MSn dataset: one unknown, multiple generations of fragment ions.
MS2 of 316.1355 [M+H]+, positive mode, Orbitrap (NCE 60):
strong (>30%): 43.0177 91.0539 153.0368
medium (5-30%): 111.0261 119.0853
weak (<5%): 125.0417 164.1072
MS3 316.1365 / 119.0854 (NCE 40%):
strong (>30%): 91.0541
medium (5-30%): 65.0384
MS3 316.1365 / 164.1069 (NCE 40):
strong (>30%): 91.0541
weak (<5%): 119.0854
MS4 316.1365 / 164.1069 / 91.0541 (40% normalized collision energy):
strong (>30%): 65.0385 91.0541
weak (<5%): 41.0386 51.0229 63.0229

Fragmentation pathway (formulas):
C18H22NO2S+, minus C9H11NO2S gives C9H11+
C18H22NO2S+, minus C8H8OS gives C10H14NO+, minus C3H7NO gives C7H7+
1. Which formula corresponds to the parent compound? C18H21NO2S
2. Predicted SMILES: CCC(C(=O)NCCc1ccc(C(C)=O)s1)c1ccccc1
